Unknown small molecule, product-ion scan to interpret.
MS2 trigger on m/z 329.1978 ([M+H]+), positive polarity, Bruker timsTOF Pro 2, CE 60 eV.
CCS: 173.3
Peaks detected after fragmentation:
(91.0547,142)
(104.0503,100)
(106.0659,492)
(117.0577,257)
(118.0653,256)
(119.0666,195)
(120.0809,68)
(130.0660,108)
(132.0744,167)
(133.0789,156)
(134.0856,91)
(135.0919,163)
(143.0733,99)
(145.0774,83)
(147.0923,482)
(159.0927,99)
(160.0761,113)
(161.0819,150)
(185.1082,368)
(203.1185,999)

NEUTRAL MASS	328.1899
PRECURSOR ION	C18H25N4O2+
FORMULA	C18H24N4O2
RDBE	9
GROUPS	lactam, aniline nitrogen, benzene ring
SMILES	CC(Nc1cccc(N2CCCC2=O)c1)c1nc(C(C)(C)C)no1
NAME	1-(3-{[1-(3-tert-butyl-1,2,4-oxadiazol-5-yl)ethyl]amino}phenyl)pyrrolidin-2-one
